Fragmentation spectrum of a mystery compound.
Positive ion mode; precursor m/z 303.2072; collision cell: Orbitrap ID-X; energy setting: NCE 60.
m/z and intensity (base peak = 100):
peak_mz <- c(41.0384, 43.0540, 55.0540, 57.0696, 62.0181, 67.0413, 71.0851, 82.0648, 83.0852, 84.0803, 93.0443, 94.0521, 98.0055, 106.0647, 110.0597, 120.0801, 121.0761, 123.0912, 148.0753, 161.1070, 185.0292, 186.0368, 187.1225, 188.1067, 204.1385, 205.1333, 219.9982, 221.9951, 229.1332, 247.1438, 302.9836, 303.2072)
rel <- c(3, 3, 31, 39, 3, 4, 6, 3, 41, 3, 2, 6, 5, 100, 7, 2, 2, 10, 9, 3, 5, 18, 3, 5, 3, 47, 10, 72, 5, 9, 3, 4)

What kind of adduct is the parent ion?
[M+H]+
neutral_monoisotopic_mass:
302.1994
Peak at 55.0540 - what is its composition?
C4H7+
Are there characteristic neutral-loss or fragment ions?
57.0696 = butyl cation
Which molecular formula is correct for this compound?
C18H26N2O2
Structure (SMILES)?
Cc1cc(NC(=O)CC(C)(C)C)ccc1N1CCCCC1=O
